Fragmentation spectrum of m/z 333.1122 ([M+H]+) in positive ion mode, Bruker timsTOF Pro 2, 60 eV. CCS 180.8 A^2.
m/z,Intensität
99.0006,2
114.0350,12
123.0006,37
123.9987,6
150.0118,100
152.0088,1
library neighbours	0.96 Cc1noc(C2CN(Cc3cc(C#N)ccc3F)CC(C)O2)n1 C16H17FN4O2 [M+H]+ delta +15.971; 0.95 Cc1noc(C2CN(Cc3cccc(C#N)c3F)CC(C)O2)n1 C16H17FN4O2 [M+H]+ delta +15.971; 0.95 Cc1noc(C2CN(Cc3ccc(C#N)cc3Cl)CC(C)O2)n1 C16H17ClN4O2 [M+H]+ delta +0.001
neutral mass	332.1040
candidate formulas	C16H19F3O2S (-2.6 ppm), C16H17ClN4O2 (+2.8 ppm), C9H13F5N6O2 (+8.8 ppm); 82 CHNOPSFCl formulas within 10 ppm
formula	C16H17ClN4O2
precursor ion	C16H18ClN4O2+
smiles	C1C(C)OC(c2nc(C)no2)CN1Cc1ccc(Cl)cc1C#N
